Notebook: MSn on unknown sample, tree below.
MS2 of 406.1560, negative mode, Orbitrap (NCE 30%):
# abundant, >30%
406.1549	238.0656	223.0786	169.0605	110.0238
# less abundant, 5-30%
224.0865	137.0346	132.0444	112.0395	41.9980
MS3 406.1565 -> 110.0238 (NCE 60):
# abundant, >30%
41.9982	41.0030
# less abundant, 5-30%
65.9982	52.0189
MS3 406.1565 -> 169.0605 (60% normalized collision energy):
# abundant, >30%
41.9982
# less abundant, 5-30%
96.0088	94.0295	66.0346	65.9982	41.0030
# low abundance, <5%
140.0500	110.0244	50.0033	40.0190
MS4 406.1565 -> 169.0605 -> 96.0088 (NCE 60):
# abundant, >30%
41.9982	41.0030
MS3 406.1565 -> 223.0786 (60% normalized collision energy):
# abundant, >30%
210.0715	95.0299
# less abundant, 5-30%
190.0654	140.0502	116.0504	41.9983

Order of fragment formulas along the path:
C23H21FN3O3- -(C18H17FN2O)-> C5H4NO2-
C23H21FN3O3- -(C16H12FN)-> C7H9N2O3- -(C3H7NO)-> C4H2NO2-
1. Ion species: [M-H]-
2. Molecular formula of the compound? C23H22FN3O3
3. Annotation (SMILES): n1oc(CCC(=O)NCC(c2ccc(F)cc2)c2c[nH]c3ccccc23)cc1OC
